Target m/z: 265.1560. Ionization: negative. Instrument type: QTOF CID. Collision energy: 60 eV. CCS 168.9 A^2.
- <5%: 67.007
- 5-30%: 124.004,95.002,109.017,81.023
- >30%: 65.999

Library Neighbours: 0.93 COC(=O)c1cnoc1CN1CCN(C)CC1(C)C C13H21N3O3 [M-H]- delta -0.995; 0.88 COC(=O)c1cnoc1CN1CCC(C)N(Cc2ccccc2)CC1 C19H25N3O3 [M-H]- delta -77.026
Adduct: [M-H]-
Formula: C14H22N2O3
Fragments: 124.004 C5H2NO3-, 95.002 C4HNO2-, 65.999 C3NO-
Smiles: COC(=O)c1cnoc1CN1CCCC1C(C)(C)C
